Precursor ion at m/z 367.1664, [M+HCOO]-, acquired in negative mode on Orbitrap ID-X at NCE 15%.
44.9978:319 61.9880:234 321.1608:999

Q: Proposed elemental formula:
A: C20H22N2O2
Q: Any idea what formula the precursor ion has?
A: C21H23N2O4-
Q: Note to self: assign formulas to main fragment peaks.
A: 321.1608 C20H21N2O2-
Q: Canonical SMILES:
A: Cc1ccc(NC(=O)CN2CC(c3ccccc3)CC2=O)cc1C
Q: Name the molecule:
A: N-(3,4-dimethylphenyl)-2-(2-oxo-4-phenyl-1-pyrrolidinyl)acetamide
